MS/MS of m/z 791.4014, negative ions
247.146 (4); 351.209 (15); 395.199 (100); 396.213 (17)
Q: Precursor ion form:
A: [2M-H]-
Q: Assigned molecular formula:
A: C23H28N2O4
Q: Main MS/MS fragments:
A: 395.199 C23H27N2O4-, 351.209 C22H27N2O2-, 247.146 C14H19N2O2-
Q: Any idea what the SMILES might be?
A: O=C(O)C(Cc1ccccc1)NC(=O)c1ccc(CN2CC(C)OC(C)C2)cc1
Q: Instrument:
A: Bruker timsTOF Pro 2
Q: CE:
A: stepped 20/40/60 eV
Q: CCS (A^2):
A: 287.7
